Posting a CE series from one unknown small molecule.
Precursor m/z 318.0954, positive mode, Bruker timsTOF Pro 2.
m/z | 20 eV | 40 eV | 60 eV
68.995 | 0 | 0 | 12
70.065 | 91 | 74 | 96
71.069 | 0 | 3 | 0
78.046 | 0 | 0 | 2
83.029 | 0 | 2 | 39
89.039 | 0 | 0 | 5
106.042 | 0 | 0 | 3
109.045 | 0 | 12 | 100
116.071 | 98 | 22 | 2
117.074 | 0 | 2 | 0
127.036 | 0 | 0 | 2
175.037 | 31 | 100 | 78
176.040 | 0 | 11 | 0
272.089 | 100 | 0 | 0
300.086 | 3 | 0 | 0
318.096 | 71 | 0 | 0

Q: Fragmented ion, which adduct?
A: [M+H]+
Q: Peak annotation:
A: 272.089 C13H13F3NO2+; 175.037 C8H6F3O+; 116.071 C5H10NO2+; 70.065 C4H8N+; 68.995 CF3+
Q: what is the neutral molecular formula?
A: C14H14F3NO4
Q: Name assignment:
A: 1-{2-[3-(trifluoromethoxy)phenyl]acetyl}pyrrolidine-2-carboxylic acid
Q: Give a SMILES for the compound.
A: O=C(O)C1CCCN1C(=O)Cc1cccc(OC(F)(F)F)c1
